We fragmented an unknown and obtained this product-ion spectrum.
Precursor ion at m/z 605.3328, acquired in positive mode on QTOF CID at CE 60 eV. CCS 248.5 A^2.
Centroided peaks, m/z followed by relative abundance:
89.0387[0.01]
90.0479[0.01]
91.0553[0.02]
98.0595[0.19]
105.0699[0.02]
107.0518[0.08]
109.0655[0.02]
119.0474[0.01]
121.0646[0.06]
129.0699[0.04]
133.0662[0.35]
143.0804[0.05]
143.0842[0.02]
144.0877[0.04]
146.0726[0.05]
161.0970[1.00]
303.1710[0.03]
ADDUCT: [2M+H]+
PRECURSOR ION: C34H45N4O6+
FORMULA: C17H22N2O3
SMILES: COc1cccc(C2(NC(=O)C3CCC(=O)N3C)CCC2)c1
